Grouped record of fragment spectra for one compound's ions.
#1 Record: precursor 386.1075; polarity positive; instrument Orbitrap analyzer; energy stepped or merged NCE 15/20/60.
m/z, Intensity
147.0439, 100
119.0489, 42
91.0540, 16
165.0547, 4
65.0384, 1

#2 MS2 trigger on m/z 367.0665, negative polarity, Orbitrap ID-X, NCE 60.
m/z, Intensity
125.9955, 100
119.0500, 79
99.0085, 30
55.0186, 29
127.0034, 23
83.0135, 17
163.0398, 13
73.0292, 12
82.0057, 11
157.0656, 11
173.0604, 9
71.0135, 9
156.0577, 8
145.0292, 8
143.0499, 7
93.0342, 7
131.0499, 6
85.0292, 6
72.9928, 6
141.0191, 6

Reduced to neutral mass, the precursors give 368.0737 from 386.1075 as [M+NH4]+; 368.0738 from 367.0665 as [M-H]-.
- Chemical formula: C16H16O10
- What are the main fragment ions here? from the [M-H]- precursor, 127.0034 C5H3O4-; 125.9955 C5H2O4-; 119.0500 C8H7O-; 99.0085 C4H3O3-; 55.0186 C3H3O-
- Proposed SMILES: COC(=O)C(O)(CC(=O)O)C(OC(=O)C=Cc1ccc(O)cc1)C(=O)O
